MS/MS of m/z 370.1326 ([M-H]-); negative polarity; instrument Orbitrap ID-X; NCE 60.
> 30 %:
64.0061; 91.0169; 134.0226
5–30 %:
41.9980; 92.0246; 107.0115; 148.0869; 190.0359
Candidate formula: C18H21N5O2S. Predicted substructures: amide, thiophene. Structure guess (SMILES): CCOc1nccn2c(CNC(=O)C3(c4cccs4)CCCC3)nnc12.
